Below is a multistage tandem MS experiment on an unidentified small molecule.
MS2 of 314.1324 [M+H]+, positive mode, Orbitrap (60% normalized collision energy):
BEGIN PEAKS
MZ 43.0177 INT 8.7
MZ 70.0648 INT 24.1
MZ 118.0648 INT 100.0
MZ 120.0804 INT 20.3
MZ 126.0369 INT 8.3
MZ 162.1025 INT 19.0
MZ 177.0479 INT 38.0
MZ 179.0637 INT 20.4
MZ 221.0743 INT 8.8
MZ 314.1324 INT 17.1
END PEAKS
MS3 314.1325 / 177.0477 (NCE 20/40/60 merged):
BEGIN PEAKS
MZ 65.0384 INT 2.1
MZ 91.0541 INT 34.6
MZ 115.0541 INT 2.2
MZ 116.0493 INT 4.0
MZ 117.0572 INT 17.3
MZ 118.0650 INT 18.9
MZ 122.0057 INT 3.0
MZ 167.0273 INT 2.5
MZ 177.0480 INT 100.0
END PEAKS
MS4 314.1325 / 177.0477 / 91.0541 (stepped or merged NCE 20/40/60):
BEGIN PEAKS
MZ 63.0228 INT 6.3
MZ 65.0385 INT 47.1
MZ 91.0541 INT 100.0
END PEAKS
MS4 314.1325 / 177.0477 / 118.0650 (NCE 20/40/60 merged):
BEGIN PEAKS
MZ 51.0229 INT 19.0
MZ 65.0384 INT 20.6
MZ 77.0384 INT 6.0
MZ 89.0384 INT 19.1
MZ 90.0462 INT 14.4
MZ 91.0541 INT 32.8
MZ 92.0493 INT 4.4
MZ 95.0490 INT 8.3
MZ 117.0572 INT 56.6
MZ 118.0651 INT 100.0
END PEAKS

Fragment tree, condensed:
C17H20N3OS+, minus C8H11NO gives C9H9N2S+, minus CHNS gives C8H8N+
{"formula": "C17H19N3OS", "smiles": "CC(=O)c1c(N2CCCC2)nc(=S)n(-c2ccccc2)c1C"}
